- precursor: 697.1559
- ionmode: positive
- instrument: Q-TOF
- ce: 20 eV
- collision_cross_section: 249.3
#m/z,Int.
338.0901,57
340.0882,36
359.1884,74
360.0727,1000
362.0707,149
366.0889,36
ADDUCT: [2M+Na]+
FORMULA: C15H16ClN3O4
RDBE: 9
